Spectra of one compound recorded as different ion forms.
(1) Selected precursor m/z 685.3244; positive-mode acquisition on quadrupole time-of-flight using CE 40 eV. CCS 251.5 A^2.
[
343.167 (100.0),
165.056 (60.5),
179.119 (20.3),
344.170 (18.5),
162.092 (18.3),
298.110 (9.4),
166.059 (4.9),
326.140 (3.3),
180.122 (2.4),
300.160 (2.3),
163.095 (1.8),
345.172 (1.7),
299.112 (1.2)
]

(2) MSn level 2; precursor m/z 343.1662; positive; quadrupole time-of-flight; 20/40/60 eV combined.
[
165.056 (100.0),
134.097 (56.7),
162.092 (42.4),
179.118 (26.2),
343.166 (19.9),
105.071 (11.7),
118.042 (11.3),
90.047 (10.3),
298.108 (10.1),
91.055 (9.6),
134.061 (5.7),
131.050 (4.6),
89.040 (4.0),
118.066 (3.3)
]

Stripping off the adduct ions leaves 342.1586 from 685.3244 as [2M+H]+, 342.1589 from 343.1662 as [M+H]+.
1. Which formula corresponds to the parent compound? C19H22N2O4
2. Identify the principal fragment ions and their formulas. from the [M+H]+ precursor, 179.118 C10H15N2O+; 165.056 C9H9O3+; 162.092 C10H12NO+; 134.097 C9H12N+; 105.071 C8H9+
3. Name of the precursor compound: N-{[4-(dimethylcarbamoyl)phenyl]methyl}-2-hydroxy-3-methoxy-5-methylbenzamide
4. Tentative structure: COc1cc(C)cc(C(=O)NCc2ccc(C(=O)N(C)C)cc2)c1O
